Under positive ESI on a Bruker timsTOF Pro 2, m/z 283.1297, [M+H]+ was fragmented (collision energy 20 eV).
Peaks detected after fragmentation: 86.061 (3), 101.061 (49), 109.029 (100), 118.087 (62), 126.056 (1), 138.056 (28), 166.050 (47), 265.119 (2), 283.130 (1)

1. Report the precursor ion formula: C13H19N2O5+
2. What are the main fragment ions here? 166.050 C8H8NO3+; 138.056 C7H8NO2+; 118.087 C5H12NO2+; 109.029 C6H5O2+; 101.061 C5H9O2+
3. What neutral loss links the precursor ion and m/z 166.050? C5H11NO2
4. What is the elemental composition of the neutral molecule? C13H18N2O5
5. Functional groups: ester, amide, methoxy, furan
6. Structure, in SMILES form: C(=O)(CNC(=O)c1ccoc1C)NCCCC(=O)OC
